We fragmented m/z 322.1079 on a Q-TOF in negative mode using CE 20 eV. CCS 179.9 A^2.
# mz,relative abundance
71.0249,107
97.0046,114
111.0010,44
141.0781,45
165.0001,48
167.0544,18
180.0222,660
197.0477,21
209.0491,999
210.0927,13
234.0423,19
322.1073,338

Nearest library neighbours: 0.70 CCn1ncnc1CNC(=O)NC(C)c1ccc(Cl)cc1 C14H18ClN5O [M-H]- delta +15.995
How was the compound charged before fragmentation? [M-H]-
What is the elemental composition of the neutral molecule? C14H18ClN5O2
Sum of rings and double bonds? 8
What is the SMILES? N(Cc1nc(N(C)C)no1)C(=O)NC(C)c1ccc(Cl)cc1
